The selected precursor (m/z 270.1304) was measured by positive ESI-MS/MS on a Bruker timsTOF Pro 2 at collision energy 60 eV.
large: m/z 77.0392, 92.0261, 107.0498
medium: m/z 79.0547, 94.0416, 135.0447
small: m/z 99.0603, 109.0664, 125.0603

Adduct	[M+H]+
Neutral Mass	269.1227
Formula	C14H17F2NO2
Smiles	COc1cccc(C(=O)NCC2CCCC2(F)F)c1
